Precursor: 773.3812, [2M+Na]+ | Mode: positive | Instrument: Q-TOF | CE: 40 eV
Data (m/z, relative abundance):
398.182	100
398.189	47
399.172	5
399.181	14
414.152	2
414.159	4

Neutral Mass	375.1947
Formula	C23H25N3O2
Precursor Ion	C46H50N6NaO4+
